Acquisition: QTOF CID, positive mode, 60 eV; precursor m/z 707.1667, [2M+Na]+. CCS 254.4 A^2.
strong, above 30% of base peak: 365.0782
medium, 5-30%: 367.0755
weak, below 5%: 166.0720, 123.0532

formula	C17H15ClN4O2
smiles	CC1CN(C(=O)c2ccnc3c2ncn3C)c2cccc(Cl)c2O1
